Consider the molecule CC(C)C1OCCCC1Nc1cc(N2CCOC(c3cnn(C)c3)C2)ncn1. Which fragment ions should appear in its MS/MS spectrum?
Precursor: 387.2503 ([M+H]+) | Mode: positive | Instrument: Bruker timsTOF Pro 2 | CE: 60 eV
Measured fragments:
67.0548: 12 C5H7+
71.0493: 44 C4H7O+
85.0650: 15 C5H9O+
93.0451: 26 C5H5N2+
107.0606: 16 C6H7N2+
108.0561: 17 C5H6N3+
109.0643: 16 C7H9O+
110.0595: 22 C6H8NO+
110.0719: 68 C5H8N3+
123.0672: 12 C5H7N4+
127.1130: 12 C8H15O+
135.0675: 12 C6H7N4+
137.0831: 100 C6H9N4+
149.0831: 11 C7H9N4+
179.0931: 20 C8H11N4O+
215.1040: 30 C10H11N6+
216.1129: 43 C12H14N3O+
243.1348: 12 C12H15N6+
261.1461: 53 C12H17N6O+
285.1454: 13 C14H17N6O+
CCS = 204.4
